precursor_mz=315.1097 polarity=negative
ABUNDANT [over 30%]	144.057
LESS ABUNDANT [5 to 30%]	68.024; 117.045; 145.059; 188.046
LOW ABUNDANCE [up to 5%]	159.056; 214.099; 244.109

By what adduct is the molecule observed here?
[M-H]-
Chemical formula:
C15H16N4O4
How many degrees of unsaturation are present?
10
In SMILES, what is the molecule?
O=C(O)CC1CN(C(=O)c2cccc(-n3cncn3)c2)CCO1
Which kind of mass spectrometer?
Bruker timsTOF Pro 2
Energy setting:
40 eV
CCS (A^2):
182.8
